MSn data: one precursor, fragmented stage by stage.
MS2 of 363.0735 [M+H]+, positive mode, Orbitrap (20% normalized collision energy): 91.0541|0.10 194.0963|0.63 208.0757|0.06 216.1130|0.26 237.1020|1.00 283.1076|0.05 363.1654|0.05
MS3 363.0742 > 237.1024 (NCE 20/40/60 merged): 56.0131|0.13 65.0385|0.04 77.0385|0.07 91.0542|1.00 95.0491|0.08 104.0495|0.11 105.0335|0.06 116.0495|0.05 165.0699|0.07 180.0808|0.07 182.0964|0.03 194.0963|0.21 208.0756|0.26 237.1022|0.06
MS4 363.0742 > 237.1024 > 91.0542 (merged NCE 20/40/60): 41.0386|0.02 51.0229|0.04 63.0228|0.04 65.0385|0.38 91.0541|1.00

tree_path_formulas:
C16H16N2O6P+ -(CH3O5P)-> C15H13N2O+ -(C8H6N2O)-> C7H7+
State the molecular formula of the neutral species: C16H15N2O6P. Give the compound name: Fosphenytoin. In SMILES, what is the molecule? O=C1NC(c2ccccc2)(c2ccccc2)C(=O)N1COP(=O)(O)O.
